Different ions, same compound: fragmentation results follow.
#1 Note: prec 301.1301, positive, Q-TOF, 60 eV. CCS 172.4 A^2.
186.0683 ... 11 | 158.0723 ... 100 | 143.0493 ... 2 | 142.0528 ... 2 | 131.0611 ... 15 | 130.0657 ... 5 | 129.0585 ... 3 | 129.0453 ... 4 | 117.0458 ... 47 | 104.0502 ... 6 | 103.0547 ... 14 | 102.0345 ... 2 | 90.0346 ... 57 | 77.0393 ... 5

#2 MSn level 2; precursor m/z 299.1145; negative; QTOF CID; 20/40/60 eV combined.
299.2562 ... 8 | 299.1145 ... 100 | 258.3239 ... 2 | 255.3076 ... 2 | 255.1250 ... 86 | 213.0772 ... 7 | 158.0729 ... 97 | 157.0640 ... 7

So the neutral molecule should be 300.1228 from 301.1301 as [M+H]+, 300.1218 from 299.1145 as [M-H]-.
Anyone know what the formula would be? C15H16N4O3
Product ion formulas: from the [M+H]+ precursor, 186.0683 C10H8N3O+; 158.0723 C9H8N3+; 104.0502 C7H6N+; 90.0346 C6H4N+; 77.0393 C6H5+
Molecular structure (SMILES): Cc1nnc(-c2ccc(C(=O)N3CCC(C(=O)O)C3)cc2)[nH]1
